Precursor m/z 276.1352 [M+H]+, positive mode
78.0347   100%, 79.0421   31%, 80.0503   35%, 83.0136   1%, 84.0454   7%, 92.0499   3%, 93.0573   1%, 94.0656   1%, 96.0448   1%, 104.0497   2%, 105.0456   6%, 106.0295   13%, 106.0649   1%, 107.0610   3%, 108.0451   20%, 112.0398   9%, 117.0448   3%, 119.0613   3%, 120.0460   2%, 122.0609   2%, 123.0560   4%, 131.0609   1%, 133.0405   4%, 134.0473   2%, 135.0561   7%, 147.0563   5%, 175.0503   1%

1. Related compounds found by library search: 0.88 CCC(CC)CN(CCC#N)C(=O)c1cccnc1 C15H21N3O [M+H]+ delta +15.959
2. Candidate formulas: C11H18FN3O4 (-0.8 ppm), C6H19ClFN7O2 (+2.3 ppm), C14H17N3O3 (+3.4 ppm); 18 CHNOPSFCl formulas within 10 ppm
3. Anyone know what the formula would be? C14H17N3O3
4. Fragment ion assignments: 135.0561 C7H7N2O+, 112.0398 C5H6NO2+, 108.0451 C6H6NO+, 106.0295 C6H4NO+, 84.0454 C4H6NO+, 80.0503 C5H6N+, 79.0421 C5H5N+, 78.0347 C5H4N+
5. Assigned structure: C(CC)N(C(=O)c1cccnc1)C1CC(=O)N(C)C1=O
6. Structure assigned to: N-(1-methyl-2,5-dioxopyrrolidin-3-yl)-N-propylpyridine-3-carboxamide
7. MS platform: Bruker timsTOF Pro 2
8. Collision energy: 60 eV
9. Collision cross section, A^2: 169.0
